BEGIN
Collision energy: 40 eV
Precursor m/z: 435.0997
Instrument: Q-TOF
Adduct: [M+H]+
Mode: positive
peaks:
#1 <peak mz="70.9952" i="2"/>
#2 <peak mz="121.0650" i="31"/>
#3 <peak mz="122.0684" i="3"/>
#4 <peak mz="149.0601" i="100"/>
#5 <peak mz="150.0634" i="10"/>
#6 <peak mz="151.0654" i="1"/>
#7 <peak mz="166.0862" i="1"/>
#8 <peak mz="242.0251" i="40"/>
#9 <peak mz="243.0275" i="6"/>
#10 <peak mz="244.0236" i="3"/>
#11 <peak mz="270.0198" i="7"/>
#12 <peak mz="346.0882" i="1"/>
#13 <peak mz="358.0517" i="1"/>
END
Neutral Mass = 434.0912
Precursor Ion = C21H18F3N2O3S+
Fragments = 270.0198 C12H7F3NOS+, 149.0601 C9H9O2+, 121.0650 C8H9O+
Formula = C21H17F3N2O3S
Rdbe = 13
Groups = ester; amide; methoxy; benzene ring; thiazole; trifluoromethyl
Smiles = COC(=O)c1ccc(CNC(=O)Cc2csc(-c3ccc(C(F)(F)F)cc3)n2)cc1
Name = methyl 4-[(2-{2-[4-(trifluoromethyl)phenyl]-1,3-thiazol-4-yl}acetamido)methyl]benzoate
